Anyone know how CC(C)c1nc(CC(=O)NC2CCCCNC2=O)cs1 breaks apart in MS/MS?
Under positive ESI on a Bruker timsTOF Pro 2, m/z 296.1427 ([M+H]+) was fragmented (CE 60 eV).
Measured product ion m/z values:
m/z 70.9956|0.292, 84.0812|1.000 <C5H10N+>, 98.0060|0.040 <C4H4NS+>, 125.0302|0.023 <C6H7NS+>, 140.0533|0.717 <C7H10NS+>, 152.0175|0.079 <C7H6NOS+>, 153.0248|0.066 <C7H7NOS+>, 168.0482|0.073 <C8H10NOS+>.
